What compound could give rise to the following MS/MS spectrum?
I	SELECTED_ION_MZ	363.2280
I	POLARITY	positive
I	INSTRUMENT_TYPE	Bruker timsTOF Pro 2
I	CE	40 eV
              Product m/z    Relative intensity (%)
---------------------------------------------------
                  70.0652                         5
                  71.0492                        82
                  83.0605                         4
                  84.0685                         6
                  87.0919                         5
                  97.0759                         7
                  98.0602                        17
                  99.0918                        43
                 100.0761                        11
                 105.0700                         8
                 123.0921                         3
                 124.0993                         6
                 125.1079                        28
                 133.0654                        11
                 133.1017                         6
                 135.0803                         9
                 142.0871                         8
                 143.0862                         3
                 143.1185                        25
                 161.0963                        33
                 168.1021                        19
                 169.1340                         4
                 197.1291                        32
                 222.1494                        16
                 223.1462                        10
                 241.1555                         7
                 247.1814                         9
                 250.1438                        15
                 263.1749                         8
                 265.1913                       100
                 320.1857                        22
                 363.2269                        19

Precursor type [M+H]+; M(neutral) = 363.2280 - 1.0073 = 362.2207 Da.
formula_candidates=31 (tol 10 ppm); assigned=C20H30N2O4; error=+0.5 ppm; rdbe=7
Reading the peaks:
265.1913 C15H25N2O2+, loss of C5H6O2
197.1291 C10H17N2O2+, loss of C10H14O2
161.0963 C11H13O+, loss of C9H18N2O3
143.1185 C7H15N2O+, loss of C13H16O3
125.1079 C7H13N2+, loss of C13H18O4
99.0918 C5H11N2+, loss of C15H20O4
71.0492 C4H7O+, loss of C16H24N2O3
Structural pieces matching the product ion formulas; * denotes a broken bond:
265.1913 *N1CCN(CC(O)COc2ccc(CC)cc2)CC1
197.1291 *CN1CCN(C(=O)C2CCCO2)CC1
161.0963 *CC(*)COc1ccc(CC)cc1
143.1185 *CC(O)CN1CCN(*)CC1
Spectrum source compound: C1(C(=O)N2CCN(CC(O)COc3ccc(CC)cc3)CC2)CCCO1, C20H30N2O4.
